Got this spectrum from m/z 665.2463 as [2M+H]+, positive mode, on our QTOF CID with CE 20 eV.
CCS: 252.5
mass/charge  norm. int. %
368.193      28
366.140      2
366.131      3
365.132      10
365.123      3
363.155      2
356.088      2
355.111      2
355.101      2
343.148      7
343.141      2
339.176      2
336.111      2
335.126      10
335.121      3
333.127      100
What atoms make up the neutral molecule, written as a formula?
C17H20N2O3S
